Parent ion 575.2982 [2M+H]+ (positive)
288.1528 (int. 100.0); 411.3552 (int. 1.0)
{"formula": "C13H19F2N3O2", "instrument": "Bruker timsTOF Pro 2", "collision_energy": "20 eV", "ccs": "238.8"}
